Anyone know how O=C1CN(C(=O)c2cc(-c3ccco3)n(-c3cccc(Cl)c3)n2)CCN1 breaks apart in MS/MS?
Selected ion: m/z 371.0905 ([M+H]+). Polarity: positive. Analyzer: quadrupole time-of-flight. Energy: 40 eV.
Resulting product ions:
strong (>30%): 271.0275 [C14H8ClN2O2+]
medium (5-30%): 179.0606 [C12H7N2+] 180.0683 [C12H8N2+] 208.0634 270.0433 [C14H9ClN3O+] 314.0697 [C16H13ClN3O2+]
CCS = 188.4
